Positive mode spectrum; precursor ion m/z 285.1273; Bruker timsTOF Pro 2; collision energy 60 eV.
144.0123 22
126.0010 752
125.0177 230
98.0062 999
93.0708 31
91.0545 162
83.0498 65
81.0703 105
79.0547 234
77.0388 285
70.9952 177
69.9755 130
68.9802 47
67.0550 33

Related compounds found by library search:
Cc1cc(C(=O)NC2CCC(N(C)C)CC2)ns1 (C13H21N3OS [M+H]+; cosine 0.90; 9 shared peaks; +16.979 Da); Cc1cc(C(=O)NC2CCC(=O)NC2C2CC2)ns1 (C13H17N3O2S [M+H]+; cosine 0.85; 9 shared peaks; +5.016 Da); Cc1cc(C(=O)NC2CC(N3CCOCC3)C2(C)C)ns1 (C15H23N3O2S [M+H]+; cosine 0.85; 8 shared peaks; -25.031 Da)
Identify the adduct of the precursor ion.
[M+H]+
What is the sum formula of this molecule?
C13H20N2O3S
Assigned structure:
c1c(C(=O)NC(COC)C2CCOCC2)nsc1C
What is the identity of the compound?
N-[2-methoxy-1-(oxan-4-yl)ethyl]-5-methyl-1,2-thiazole-3-carboxamide
